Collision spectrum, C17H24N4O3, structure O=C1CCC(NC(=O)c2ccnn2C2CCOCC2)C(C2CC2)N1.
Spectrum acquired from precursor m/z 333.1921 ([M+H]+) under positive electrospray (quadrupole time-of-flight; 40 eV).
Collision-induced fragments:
83.0488  192 | 84.0438  54 | 85.0652  61 | 93.0705  238 | 95.0244  1000 | 95.0842  90 | 96.0458  103 | 96.0823  91 | 109.0651  57 | 110.0970  445 | 111.0816  74 | 138.0917  925 | 178.0597  56 | 204.1143  101 | 232.1082  79
Ion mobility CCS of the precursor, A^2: 186.4
